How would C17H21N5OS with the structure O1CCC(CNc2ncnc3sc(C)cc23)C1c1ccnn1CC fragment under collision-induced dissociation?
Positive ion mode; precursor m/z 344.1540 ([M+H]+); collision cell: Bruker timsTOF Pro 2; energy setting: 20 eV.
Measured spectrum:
166.045	32	C7H8N3S+
167.119	999	C9H15N2O+
178.044	327	C8H8N3S+
179.118	162	C10H15N2O+
248.086	31	C12H14N3OS+
344.155	593	C17H22N5OS+
Collision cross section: 178.6
